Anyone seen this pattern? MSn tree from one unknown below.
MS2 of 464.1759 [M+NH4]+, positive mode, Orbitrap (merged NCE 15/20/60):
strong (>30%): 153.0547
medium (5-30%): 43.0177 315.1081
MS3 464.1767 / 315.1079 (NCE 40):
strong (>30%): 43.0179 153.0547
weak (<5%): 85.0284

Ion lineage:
C19H30NO12+, minus C5H11NO4 gives C14H19O8+
FORMULA: C19H26O12
CLASS: Carbohydrates and carbohydrate conjugates
SMILES: CC(=O)c1ccc(OC2OCC(O)C(O)C2OC2(CO)OC(CO)C(O)C2O)c(O)c1
